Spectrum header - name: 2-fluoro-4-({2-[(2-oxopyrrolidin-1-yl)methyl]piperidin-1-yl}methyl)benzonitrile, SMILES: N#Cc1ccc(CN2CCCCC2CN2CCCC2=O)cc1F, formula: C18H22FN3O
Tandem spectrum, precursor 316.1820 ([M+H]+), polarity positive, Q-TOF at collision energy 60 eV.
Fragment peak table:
S [30-100%]: 134.041 [C8H5FN+]. M [5-30%]: 70.066 [C4H8N+],79.055 [C6H7+],86.061 [C4H8NO+],98.061 [C5H8NO+],107.030 [C7H4F+]. W [0-5%]: 69.034 [C4H5O+],77.039,81.070 [C6H9+],84.081 [C5H10N+],96.082 [C6H10N+].
